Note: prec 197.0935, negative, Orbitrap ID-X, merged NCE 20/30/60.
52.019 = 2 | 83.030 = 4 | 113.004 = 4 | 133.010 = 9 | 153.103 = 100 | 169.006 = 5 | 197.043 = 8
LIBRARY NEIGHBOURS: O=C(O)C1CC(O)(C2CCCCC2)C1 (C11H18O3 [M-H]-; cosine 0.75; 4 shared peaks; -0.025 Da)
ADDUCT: [M-H]-
FORMULA: C9H14N2O3
SMILES: CC(C)CN1N=C(C(=O)O)CCC1=O
